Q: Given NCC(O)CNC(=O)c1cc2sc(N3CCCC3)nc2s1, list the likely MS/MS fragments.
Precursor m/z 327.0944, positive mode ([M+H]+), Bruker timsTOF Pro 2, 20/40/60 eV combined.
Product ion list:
strong (>30%): 237.0164
medium (5-30%): 209.0210 114.0379 327.0944
weak (<5%): 310.0700
